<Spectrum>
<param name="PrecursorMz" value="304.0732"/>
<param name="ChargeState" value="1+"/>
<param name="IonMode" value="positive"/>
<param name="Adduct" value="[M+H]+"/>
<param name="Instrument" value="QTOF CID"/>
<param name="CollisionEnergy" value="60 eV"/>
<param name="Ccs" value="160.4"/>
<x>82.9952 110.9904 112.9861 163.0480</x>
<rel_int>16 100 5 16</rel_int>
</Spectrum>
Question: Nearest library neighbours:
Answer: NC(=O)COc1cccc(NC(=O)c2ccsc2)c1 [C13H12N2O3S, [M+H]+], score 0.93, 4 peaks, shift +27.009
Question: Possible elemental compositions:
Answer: C14H16ClF2NS (-0.3 ppm), C8H16Cl2FN5O2 (-1.9 ppm), C12H12F3N3OS (+2.0 ppm); 56 CHNOPSFCl formulas within 10 ppm
Question: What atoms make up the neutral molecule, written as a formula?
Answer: C12H12F3N3OS
Question: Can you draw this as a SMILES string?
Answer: C(F)(F)(F)Cn1ccnc1CN(C)C(=O)c1cccs1
